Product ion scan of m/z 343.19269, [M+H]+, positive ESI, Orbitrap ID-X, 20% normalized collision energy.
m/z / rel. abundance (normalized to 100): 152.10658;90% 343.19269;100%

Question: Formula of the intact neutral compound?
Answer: C19H23FN4O
Question: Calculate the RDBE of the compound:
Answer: 10
Question: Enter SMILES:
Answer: n1c(C)cc(NC(=O)C2CCN(C3CC3)CC2)n1-c1ccccc1F
